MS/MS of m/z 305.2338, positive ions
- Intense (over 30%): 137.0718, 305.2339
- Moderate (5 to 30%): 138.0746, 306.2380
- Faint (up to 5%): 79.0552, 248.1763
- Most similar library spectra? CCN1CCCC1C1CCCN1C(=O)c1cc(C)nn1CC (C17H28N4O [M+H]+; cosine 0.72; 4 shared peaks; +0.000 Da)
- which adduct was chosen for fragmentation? [M+H]+
- Composition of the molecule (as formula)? C17H28N4O
- Putative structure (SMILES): CCN1CCCC1C1CCCN1C(=O)c1c(C)nn(C)c1C
- Instrument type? Bruker timsTOF Pro 2
- Energy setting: stepped 20/40/60 eV
- Collision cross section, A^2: 173.5
